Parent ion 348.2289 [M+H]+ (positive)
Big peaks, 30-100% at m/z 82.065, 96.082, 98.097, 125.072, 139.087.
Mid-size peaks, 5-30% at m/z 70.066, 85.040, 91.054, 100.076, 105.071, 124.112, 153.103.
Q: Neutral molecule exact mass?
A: 347.2209
Q: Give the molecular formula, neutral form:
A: C19H29N3O3
Q: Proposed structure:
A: Cc1ccc(OCC(O)CN2CCC(N3CCNC3=O)CC2)c(C)c1
Q: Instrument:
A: Bruker timsTOF Pro 2
Q: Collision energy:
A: 60 eV
Q: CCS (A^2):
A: 187.9
